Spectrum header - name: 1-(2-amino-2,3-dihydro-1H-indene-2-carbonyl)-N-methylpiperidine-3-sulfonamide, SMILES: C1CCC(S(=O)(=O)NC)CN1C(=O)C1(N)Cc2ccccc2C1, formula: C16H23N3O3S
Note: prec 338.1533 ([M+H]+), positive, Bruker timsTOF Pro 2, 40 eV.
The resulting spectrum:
peak  ProductMz  INTENSITY  label
1  84.081  0.26  C5H10N+
2  115.055  0.07  C9H7+
3  117.058  0.07  C8H7N+
4  130.066  0.02  C9H8N+
5  132.082  1.00  C9H10N+
6  143.049  0.03  C10H7O+
7  148.043  0.06  C5H10NO2S+
8  179.085  0.14
Collision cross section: 173.6
